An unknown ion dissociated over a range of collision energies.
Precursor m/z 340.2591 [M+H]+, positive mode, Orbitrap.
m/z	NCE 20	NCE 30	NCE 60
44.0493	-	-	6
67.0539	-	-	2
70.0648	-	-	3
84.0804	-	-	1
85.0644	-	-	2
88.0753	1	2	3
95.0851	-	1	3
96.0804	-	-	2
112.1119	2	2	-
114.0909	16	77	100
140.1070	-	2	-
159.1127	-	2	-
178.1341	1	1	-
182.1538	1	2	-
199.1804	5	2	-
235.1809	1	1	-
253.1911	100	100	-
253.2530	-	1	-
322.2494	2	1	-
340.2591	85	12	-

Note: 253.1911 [C14H25N2O2+] is the top peak at low CE, replaced by 114.0909 [C6H12NO+] once the energy is high.
1. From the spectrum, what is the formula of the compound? C18H33N3O3
2. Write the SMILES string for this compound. C(=O)(CN1CCCC1CO)NCC1(N2CCOCC2)CCCCC1
